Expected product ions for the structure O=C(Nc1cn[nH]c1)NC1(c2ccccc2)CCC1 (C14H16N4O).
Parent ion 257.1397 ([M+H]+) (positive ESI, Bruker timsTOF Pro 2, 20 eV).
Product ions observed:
131.087,1000; 129.070,24; 127.062,929; 110.036,188; 103.055,124; 91.055,50
CCS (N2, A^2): 158.7
